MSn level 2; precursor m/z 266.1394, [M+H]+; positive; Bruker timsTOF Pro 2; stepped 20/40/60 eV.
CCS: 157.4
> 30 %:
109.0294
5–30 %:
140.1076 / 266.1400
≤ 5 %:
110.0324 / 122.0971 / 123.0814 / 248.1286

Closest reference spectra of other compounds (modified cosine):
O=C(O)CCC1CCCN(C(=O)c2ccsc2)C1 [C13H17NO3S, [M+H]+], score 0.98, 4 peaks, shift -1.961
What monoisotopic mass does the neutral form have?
265.1314
Molecular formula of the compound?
C14H19NO4
Proposed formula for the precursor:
C14H20NO4+
Which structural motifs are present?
carboxylic acid; amide; piperidine; furan
Inferred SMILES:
C1CCC(CCC(=O)O)N(C(=O)c2ccc(C)o2)C1
Which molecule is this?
3-[1-(5-methylfuran-2-carbonyl)piperidin-2-yl]propanoic acid
